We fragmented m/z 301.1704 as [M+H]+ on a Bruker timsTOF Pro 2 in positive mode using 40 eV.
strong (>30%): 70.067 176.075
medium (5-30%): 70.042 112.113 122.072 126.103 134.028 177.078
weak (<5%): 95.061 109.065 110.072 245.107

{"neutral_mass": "300.1620", "precursor_ion": "C13H25N4O2S+", "formula": "C13H24N4O2S", "rdbe": "4", "groups": "sulfonamide; pyrrolidine", "smiles": "C(C)(C)Cn1cnnc1C1CCCN1S(=O)(=O)CCC"}
